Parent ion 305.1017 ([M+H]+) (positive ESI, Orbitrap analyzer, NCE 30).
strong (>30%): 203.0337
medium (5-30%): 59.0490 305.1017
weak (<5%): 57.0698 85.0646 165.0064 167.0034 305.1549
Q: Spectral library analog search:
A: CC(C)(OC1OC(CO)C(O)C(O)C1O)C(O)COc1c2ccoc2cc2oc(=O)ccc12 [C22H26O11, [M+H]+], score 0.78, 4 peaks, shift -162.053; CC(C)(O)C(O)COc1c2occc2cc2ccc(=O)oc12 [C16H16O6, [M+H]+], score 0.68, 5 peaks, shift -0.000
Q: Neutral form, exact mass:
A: 304.0947
Q: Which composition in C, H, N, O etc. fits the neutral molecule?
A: C16H16O6
Q: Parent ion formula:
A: C16H17O6+
Q: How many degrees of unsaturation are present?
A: 9
Q: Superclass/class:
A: Coumarins and derivatives
Q: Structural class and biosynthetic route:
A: Shikimates and Phenylpropanoids / Coumarins
Q: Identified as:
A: Oxypeucedanin
Q: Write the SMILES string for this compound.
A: c1cc2c(OCC(O)C(C)(C)O)c3ccc(=O)oc3cc2o1
